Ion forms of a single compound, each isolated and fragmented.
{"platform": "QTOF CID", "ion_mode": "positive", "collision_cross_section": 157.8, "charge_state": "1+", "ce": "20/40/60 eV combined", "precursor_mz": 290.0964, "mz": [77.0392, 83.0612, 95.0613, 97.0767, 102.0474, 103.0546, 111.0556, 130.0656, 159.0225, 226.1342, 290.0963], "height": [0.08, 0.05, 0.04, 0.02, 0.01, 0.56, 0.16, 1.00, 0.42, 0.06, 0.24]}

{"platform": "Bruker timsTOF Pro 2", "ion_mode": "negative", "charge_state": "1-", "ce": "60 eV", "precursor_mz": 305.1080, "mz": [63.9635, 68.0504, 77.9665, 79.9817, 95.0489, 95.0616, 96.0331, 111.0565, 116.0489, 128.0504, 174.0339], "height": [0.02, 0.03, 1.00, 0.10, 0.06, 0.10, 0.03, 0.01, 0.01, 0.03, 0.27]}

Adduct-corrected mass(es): 306.1157 from 290.0964 as [M+H-NH3]+, 306.1153 from 305.1080 as [M-H]-.
FORMULA: C14H18N4O2S
FRAGMENTS: from the [M-H]- precursor, 174.0339 C5H8N3O2S-, 95.0616 C5H7N2-, 79.9817 H2NO2S-, 77.9665 NO2S-
SMILES: Cc1cnn(C)c1S(=O)(=O)NC1Cc2ccccc2C1N
